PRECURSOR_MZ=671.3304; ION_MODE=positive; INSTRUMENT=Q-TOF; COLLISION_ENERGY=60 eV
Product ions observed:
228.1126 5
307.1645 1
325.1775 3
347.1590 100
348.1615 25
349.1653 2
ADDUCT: [2M+Na]+
FORMULA: C17H20N6O
FRAGMENTS: 347.1590 C17H20N6NaO+, 228.1126 C13H14N3O+
RDBE: 11
GROUPS: amide; benzene ring; pyrazole
SMILES: Cc1nc(C(=O)Nc2cnn(C)c2)nn1-c1ccccc1C(C)C
